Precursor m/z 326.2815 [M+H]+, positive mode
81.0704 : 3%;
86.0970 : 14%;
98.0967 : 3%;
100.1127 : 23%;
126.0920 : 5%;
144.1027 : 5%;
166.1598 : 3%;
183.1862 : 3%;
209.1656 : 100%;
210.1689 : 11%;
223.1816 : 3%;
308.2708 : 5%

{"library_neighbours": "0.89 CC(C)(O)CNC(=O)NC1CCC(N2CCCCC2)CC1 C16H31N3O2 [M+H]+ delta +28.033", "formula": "C18H35N3O2", "fragments": "209.1656 C12H21N2O+, 100.1127 C6H14N+, 86.0970 C5H12N+", "smiles": "C1CC(N2CCCCC2)CCC1NC(=O)N(CC)CC(C)(C)O", "name": "3-ethyl-3-(2-hydroxy-2-methylpropyl)-1-[4-(piperidin-1-yl)cyclohexyl]urea", "instrument": "Bruker timsTOF Pro 2", "collision_energy": "40 eV"}
